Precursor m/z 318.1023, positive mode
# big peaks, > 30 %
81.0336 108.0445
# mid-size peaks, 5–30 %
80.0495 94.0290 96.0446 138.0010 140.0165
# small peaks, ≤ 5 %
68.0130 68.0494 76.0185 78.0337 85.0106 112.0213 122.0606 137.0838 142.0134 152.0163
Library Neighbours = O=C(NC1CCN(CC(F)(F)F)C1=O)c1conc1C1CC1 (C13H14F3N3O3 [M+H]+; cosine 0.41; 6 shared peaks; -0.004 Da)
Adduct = [M+H]+
Candidate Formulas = C14H15N5O2S (+1.2 ppm), C10H20FNO7S (+1.8 ppm), C14H12FN5O3 (+8.2 ppm); 54 CHNOPSFCl formulas within 10 ppm
Formula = C14H15N5O2S
Rdbe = 10
Name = 5-ethoxy-2-[({1-[(furan-2-yl)methyl]-1H-1,2,3,4-tetrazol-5-yl}sulfanyl)methyl]pyridine
Smiles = CCOc1ccc(CSc2nnnn2Cc2ccco2)nc1
Instrument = Bruker timsTOF Pro 2
Collision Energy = 60 eV
Ccs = 174.1
